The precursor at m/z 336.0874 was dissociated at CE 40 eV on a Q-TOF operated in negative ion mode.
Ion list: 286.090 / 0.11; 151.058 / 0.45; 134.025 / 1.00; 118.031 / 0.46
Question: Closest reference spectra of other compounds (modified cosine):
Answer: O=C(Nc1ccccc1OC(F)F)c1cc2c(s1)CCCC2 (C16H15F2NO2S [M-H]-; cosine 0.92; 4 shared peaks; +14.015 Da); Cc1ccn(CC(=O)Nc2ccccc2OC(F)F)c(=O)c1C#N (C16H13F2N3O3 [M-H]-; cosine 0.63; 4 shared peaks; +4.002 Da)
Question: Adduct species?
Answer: [M-H]-
Question: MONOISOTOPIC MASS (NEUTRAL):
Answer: 337.0948
Question: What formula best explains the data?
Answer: C17H17F2NO2S
Question: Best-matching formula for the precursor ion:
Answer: C17H16F2NO2S-
Question: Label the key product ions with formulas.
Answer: 286.090 C16H16NO2S-; 134.025 C7H4NO2-
Question: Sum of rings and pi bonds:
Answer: 9
Question: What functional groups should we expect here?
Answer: amide; benzene ring; thiophene
Question: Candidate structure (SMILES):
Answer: O=C(Nc1ccccc1OC(F)F)c1cc2c(s1)CCCCC2
